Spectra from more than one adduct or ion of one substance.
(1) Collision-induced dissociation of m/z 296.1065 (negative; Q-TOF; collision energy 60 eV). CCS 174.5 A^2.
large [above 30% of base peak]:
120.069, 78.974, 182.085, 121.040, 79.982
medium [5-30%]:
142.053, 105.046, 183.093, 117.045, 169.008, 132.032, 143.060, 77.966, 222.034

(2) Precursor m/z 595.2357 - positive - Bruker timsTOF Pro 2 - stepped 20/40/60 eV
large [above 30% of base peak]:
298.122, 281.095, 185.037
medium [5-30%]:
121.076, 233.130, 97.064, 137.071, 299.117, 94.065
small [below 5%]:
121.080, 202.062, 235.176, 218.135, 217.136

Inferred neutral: 297.1138 from 296.1065 as [M-H]-; 297.1142 from 595.2357 as [2M+H]+
Formula: C13H19N3O3S
Fragments: from the [2M+H]+ precursor, 298.122 C13H20N3O3S+; 281.095 C13H17N2O3S+; 185.037 C7H9N2O2S+; 121.076 C7H9N2+; 97.064 C6H9O+
Smiles: CNc1ccc(S(N)(=O)=O)cc1NC(=O)C1CC1(C)C
